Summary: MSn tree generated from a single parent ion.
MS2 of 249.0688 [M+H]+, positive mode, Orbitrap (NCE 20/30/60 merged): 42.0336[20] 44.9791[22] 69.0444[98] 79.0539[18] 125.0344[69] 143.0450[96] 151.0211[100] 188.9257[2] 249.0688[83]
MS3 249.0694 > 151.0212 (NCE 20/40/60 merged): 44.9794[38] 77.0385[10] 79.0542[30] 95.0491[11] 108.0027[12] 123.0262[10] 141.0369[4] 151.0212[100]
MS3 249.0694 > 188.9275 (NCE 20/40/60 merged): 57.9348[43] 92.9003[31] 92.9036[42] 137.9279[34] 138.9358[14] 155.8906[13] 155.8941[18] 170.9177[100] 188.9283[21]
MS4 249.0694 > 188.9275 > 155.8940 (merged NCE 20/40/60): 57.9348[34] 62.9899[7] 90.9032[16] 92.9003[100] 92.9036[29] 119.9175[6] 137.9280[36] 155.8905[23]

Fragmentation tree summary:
C12H13N2O2S+ -(C4H6N2O)-> C8H7OS+
Formula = C12H12N2O2S
Class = Organic oxygen compounds > Organooxygen compounds > Carbonyl compounds
Smiles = [nH]1c(C)c(C(=O)c2ccc(SC)cc2)[nH]c1=O
Name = Enoximone
